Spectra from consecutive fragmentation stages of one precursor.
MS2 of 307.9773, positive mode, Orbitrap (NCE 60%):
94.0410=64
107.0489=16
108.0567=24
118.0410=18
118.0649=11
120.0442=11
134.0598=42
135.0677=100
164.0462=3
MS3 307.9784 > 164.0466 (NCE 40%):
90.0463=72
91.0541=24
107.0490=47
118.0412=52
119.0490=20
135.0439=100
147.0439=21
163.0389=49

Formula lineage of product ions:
C9H11INO3+ -(H3IN)-> C9H8O3+
What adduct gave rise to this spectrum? [M+H]+
Determine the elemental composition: C9H10INO3
Into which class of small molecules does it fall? Amino acids, peptides, and analogues
NP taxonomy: Amino acids and Peptides / Small peptides
Connectivity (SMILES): NC(Cc1ccc(O)c(I)c1)C(=O)O
Identify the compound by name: 3-Iodo-L-tyrosine
